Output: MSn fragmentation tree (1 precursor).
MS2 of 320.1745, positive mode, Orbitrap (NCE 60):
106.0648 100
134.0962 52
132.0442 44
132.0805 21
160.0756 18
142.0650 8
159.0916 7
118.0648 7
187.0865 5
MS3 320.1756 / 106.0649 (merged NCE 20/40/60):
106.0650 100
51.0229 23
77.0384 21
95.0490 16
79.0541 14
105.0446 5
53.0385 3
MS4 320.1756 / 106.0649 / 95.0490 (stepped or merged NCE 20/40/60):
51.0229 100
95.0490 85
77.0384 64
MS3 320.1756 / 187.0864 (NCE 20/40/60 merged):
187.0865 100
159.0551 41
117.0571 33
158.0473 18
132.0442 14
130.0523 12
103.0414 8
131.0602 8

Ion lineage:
C20H22N3O+, minus C13H14N2O gives C7H8N+
C20H22N3O+, minus C9H11N gives C11H11N2O+
{"adduct": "[M+H]+", "formula": "C20H21N3O", "smiles": "C(=O)(Nc1cn(CC)c2ccccc12)N1CCCc2ccccc21"}
